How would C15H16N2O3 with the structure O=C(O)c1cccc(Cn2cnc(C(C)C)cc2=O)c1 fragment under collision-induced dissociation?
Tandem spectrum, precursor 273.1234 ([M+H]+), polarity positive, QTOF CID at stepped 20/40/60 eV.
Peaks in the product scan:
77.0397 / 14
79.0552 / 4
89.0395 / 4
91.0552 / 3
107.0501 / 9
135.0451 / 100
273.1239 / 47
